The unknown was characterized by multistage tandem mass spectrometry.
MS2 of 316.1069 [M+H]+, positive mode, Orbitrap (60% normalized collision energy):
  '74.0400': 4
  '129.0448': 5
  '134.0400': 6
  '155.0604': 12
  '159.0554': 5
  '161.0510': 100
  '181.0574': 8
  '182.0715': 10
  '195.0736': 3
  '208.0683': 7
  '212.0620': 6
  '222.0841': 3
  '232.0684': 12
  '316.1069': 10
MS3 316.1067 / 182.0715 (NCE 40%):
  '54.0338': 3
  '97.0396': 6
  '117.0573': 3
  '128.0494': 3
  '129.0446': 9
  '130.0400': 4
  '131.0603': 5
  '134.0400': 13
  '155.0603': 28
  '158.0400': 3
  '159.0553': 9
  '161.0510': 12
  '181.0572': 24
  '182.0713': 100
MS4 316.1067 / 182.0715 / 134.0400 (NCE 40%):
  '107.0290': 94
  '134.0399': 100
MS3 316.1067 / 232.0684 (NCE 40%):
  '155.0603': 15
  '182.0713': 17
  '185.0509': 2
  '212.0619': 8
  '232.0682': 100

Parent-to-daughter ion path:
C14H14F4N3O+, minus C3H6F4O gives C11H8N3+
C14H14F4N3O+, minus C2H6F2O gives C12H8F2N3+
Elemental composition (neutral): C14H13F4N3O
Connectivity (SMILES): c1cccc2c(N3CCOC(C(F)F)C3)nc(C(F)F)nc12
